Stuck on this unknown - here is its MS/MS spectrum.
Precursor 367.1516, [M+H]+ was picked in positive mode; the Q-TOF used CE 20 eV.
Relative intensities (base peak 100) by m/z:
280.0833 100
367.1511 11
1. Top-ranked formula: C18H18N6O3
2. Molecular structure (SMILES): Cc1ccc(NC(=O)c2nc3ncccn3n2)cc1C(=O)N1CCOCC1
